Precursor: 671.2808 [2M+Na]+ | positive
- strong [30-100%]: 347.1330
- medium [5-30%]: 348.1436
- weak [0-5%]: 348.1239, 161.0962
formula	C17H19F3N2O
smiles	O=C(NCC#Cc1cccc(C(F)(F)F)c1)NC1CCCCC1
name	1-cyclohexyl-3-{3-[3-(trifluoromethyl)phenyl]prop-2-yn-1-yl}urea
instrument	Bruker timsTOF Pro 2
collision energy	60 eV
ccs	250.8
